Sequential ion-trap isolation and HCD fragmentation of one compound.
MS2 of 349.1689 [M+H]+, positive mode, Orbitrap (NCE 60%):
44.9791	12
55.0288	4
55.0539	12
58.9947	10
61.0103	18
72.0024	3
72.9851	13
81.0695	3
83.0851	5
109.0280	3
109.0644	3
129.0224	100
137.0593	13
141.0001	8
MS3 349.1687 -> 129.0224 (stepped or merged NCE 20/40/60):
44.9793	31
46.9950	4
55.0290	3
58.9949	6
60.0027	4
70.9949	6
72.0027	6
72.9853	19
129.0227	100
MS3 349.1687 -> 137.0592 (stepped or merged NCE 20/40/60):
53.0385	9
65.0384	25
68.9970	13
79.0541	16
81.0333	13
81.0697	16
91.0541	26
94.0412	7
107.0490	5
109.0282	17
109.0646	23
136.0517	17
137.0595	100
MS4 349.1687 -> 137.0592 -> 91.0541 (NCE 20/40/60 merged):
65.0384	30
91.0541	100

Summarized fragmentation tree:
C17H25N4O2S+ -(C14H20O2)-> C3H5N4S+
C17H25N4O2S+ -(C9H16N4S)-> C8H9O2+ -(CH2O2)-> C7H7+
Give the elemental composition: C17H24N4O2S
In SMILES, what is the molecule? S(CCOc1ccc(OCC)cc1)c1nnnn1C1CCCCC1
